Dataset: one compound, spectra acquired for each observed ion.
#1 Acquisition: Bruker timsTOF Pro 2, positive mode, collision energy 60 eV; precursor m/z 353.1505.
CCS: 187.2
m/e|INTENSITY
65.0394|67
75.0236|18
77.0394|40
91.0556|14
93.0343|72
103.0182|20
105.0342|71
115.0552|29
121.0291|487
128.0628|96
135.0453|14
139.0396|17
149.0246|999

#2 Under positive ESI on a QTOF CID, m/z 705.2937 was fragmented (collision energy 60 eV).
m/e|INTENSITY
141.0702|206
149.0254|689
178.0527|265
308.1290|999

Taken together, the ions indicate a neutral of 352.1432 from 353.1505 as [M+H]+, 352.1432 from 705.2937 as [2M+H]+.
Formula	C20H20N2O4
Fragments	from the [M+H]+ precursor, 149.0246 C8H5O3+; 128.0628 C10H8+; 121.0291 C7H5O2+; 105.0342 C7H5O+; 93.0343 C6H5O+
Smiles	NC(=O)C1(c2ccccc2)CCN(C(=O)c2ccc(C(=O)O)cc2)CC1
